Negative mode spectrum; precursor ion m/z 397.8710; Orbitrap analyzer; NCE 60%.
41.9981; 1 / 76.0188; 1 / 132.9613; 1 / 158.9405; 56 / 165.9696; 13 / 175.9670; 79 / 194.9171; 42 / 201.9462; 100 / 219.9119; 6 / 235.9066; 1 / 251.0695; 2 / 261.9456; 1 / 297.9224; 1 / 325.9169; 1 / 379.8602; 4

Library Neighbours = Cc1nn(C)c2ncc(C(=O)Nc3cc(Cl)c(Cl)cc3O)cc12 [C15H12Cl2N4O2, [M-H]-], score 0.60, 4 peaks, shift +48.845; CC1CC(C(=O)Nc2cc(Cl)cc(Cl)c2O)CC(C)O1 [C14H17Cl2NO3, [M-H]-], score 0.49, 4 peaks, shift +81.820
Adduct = [M-H]-
Formula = C13H6Cl5NO3
Fragments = 379.8602 C13H3Cl5NO2-; 219.9119 C7HCl3NO-; 201.9462 C7H2Cl2NO2-; 194.9171 C6H2Cl3O-; 175.9670 C6H4Cl2NO-; 165.9696 C7HClNO2-; 158.9405 C6HCl2O-
Rdbe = 9
Groups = amide, phenol, benzene ring, aryl chloride
Name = Oxyclozanide
Smiles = O=C(Nc1cc(Cl)cc(Cl)c1O)c1c(O)c(Cl)cc(Cl)c1Cl
